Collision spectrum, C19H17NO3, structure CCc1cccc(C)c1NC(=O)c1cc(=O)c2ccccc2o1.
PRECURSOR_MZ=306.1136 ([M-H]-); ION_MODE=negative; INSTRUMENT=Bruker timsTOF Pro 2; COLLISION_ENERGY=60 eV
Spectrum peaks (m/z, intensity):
mz 77.039 intensity 20, mz 101.039 intensity 40, mz 117.035 intensity 6, mz 145.029 intensity 100
